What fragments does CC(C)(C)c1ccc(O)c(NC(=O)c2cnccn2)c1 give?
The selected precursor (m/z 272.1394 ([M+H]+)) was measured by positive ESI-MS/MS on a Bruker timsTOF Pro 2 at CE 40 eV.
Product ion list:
79.030 252
170.072 96
198.067 999
224.083 148
238.098 508
239.105 313
254.129 263
